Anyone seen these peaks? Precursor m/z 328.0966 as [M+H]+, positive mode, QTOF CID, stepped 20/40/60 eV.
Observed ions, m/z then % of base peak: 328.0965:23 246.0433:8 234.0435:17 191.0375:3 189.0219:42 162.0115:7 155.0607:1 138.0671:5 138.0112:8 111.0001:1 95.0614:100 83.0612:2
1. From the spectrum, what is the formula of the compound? C16H14ClN5O
2. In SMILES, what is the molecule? c1cc(C(=O)NCc2c[nH]nc2C)nc(-c2ccc(Cl)cc2)n1
